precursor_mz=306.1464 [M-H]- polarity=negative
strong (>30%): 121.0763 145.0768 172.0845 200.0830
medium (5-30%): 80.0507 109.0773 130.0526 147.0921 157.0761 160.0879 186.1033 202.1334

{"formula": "C15H21N3O4", "rdbe": "7", "smiles": "c1(C)cc(C(=O)N2CCCC2(COC)C(=O)O)c(CC)nn1", "name": "1-(3-ethyl-6-methylpyridazine-4-carbonyl)-2-(methoxymethyl)pyrrolidine-2-carboxylic acid", "instrument": "Bruker timsTOF Pro 2", "collision_energy": "60 eV", "ccs": "169.3"}
